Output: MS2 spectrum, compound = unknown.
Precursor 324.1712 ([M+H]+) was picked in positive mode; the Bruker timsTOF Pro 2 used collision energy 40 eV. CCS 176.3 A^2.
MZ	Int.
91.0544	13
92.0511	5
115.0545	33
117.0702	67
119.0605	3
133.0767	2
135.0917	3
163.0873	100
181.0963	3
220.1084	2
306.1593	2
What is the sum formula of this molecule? C19H21N3O2. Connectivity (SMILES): O=C(NCC1Cc2ccccc21)c1cc(N2CCOCC2)ccn1.
